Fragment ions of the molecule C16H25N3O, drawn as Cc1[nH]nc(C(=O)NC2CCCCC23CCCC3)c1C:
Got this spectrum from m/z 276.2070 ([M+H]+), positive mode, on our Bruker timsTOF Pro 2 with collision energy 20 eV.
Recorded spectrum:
strong (>30%): 140.0826 123.0560
medium (5-30%): 276.2080 81.0705 137.1333 95.0861
